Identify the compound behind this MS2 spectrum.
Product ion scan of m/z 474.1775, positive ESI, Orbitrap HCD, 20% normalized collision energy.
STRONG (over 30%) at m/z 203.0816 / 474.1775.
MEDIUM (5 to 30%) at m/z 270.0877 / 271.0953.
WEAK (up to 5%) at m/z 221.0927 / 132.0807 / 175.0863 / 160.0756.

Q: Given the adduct [M+H]+, what is the neutral mass? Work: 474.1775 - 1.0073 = 473.1702 Da.
Accurate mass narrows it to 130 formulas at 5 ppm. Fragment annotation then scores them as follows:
C17H25ClFN9O4 0.0 ppm, 100%
C16H25FN9O5P +0.4 ppm, 100%
C25H23N5O5 +0.6 ppm, 100%
Rather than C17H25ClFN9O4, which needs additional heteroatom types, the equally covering C25H23N5O5 is selected (+0.6 ppm, RDBE 17).
Fragment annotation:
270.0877 C14H12N3O3+, loss of C11H12N2O2
203.0816 C11H11N2O2+, loss of C14H13N3O3
132.0807 C9H10N+, loss of C16H14N4O5
Likely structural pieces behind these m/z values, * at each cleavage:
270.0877 *NC(=O)c1cc(-c2cc(C)oc2C)nc2onc(C)c12
203.0816 *Cc1cccc(C2(C)NC(=O)NC2=O)c1
The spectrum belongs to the C25H23N5O5 compound C1(C)(c2cccc(CNC(=O)c3cc(-c4cc(C)oc4C)nc4onc(C)c34)c2)NC(=O)NC1=O.
